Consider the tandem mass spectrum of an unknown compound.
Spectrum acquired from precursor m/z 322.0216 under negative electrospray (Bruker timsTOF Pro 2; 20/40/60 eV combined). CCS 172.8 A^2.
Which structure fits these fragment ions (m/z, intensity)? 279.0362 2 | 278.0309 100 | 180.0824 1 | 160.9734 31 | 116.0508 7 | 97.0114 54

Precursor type [M-H]-; M(neutral) = 322.0216 + 1.0073 = 323.0289 Da.
Accurate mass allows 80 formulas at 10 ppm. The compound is C14H13NO4S2 (+0.9 ppm, 9 rings plus double bonds).
Given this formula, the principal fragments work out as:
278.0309 C13H12NO2S2-, loss of carbon dioxide (CO2)
160.9734 C5H5O2S2-, loss of C9H7NO2
116.0508 C8H6N-, loss of C6H6O4S2
97.0114 C5H5S-, loss of C9H7NO4S
So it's c1cc(S(=O)(=O)N2CC(C(=O)O)c3ccccc32)sc1C, which fits C14H13NO4S2.
